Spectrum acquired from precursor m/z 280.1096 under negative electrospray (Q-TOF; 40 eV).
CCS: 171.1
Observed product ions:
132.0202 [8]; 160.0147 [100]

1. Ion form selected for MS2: [M-H]-
2. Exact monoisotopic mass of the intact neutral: 281.1164
3. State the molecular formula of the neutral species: C16H15N3O2
4. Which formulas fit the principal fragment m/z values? 160.0147 C7H2N3O2-, 132.0202 C6H2N3O-
5. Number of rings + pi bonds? 11
6. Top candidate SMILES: Cc1noc2ncc(NC(=O)C(C)c3ccccc3)cc12
